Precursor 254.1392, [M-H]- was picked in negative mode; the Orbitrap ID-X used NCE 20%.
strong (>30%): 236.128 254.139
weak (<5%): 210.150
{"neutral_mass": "255.1471", "formula": "C13H21NO4", "groups": "carboxylic acid; amide; alcohol", "smiles": "C1(C(=O)NCC2(CO)CC2)CCCC(C(=O)O)C1", "name": "3-({[1-(hydroxymethyl)cyclopropyl]methyl}carbamoyl)cyclohexane-1-carboxylic acid"}
